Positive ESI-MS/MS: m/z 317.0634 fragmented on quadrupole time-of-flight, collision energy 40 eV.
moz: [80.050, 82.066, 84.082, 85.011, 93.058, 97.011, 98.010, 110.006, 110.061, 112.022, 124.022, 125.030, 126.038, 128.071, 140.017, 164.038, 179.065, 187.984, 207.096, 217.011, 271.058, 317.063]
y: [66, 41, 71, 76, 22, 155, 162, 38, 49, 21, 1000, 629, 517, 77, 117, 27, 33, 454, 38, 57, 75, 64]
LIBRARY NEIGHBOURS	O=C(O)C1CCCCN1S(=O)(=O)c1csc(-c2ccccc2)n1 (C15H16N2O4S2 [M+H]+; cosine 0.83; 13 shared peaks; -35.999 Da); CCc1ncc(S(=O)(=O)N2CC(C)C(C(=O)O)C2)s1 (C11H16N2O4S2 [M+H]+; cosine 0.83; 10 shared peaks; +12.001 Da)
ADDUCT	[M+H]+
FORMULA	C12H16N2O4S2
PRECURSOR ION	C12H17N2O4S2+
DIAGNOSTIC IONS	84.082 = tetrahydropyridinium (piperidine type)
SMILES	O=C(O)C1CCCN(S(=O)(=O)c2cnc(C3CC3)s2)C1
NAME	1-[(2-cyclopropyl-1,3-thiazol-5-yl)sulfonyl]piperidine-3-carboxylic acid
